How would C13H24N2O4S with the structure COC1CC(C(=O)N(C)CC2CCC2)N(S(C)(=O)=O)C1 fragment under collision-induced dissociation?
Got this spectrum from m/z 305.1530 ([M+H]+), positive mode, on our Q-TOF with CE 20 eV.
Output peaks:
W [below 5%] | 109.077, 100.113
M [5-30%] | 205.064, 146.028, 100.076, 237.091, 206.085, 275.124, 180.050
S [above 30% of base peak] | 273.127, 178.054, 305.153
CCS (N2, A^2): 167.1
